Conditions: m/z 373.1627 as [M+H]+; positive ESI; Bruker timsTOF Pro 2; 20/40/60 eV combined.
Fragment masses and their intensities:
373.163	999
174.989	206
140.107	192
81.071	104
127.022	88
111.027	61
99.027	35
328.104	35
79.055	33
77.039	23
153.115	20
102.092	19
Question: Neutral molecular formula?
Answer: C17H28N2O3S2
Question: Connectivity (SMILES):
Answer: Cc1cc(C)c(S(=O)(=O)N2CC3(CCCC3)OCC2CN(C)C)s1
